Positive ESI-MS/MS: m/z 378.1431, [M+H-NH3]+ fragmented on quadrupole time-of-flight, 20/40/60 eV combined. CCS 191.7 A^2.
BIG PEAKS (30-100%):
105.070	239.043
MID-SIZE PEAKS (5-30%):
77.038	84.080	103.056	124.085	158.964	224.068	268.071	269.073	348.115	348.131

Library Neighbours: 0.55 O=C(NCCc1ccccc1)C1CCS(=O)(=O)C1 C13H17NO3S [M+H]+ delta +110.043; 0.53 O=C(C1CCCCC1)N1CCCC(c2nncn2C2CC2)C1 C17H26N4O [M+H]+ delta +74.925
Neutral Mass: 394.1617
Candidate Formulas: C19H21F3N4O2 (+1.8 ppm), C16H23ClN8O2 (-2.2 ppm), C17H26N6OS2 (+3.6 ppm), C11H29Cl2FN8S (+6.8 ppm), C9H25F3N10S2 (-8.5 ppm); 121 CHNOPSFCl formulas within 10 ppm
Formula: C19H21F3N4O2
Fragments: 239.043 C11H6F3N2O+, 105.070 C8H9+, 77.038 C6H5+
Smiles: NC1CC(NC(=O)c2cc(C(F)(F)F)n(-c3ccccc3)n2)C12CCOCC2
Name: N-{3-amino-7-oxaspiro[3.5]nonan-1-yl}-1-phenyl-5-(trifluoromethyl)-1H-pyrazole-3-carboxamide
